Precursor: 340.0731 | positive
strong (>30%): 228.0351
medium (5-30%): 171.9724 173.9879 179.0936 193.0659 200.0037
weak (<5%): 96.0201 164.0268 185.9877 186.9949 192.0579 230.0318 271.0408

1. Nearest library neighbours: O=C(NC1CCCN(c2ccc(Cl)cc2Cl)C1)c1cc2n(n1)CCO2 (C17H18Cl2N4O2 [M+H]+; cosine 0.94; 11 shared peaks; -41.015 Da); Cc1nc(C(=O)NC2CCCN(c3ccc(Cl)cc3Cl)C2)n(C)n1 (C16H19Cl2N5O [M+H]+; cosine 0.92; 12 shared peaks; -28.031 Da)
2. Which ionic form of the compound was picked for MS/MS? [M+H]+
3. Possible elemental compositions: C14H15Cl2N5O (+1.4 ppm), C11H14N7O2PS (-2.7 ppm), C12H8F3N7O2 (-9.8 ppm); 98 CHNOPSFCl formulas within 10 ppm
4. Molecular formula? C14H15Cl2N5O
5. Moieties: amide, aniline nitrogen, benzene ring, piperidine, aryl chloride
6. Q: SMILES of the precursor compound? O=C(NC1CCCN(c2ccc(Cl)cc2Cl)C1)c1nc[nH]n1
7. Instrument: Bruker timsTOF Pro 2
8. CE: 40 eV
9. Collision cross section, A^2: 174.9
